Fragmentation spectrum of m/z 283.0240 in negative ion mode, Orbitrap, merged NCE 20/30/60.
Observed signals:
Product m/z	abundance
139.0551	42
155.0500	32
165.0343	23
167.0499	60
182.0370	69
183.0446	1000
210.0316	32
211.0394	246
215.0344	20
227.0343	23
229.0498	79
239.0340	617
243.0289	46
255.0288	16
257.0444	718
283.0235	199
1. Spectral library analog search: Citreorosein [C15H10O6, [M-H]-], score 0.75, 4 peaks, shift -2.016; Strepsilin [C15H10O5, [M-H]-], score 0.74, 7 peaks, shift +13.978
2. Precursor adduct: [M-H]-
3. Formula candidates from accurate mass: C11H12F4S2 (-1.3 ppm), C15H8O6 (-2.9 ppm), C11H10ClFN4S (+4.9 ppm); 27 CHNOPSFCl formulas within 5 ppm
4. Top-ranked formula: C15H8O6
5. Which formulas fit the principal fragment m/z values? 239.0340 C14H7O4-, 211.0394 C13H7O3-, 183.0446 C12H7O2-
6. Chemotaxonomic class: Benzenoids > Anthracenes > Anthracenecarboxylic acids and derivatives
7. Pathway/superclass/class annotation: Polyketides / Polycyclic aromatic polyketides / Anthraquinones and anthrones
8. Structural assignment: O=C(O)c1cc(O)c2c(c1)C(=O)c1cccc(O)c1C2=O
9. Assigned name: Rhein
10. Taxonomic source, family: Polygonaceae
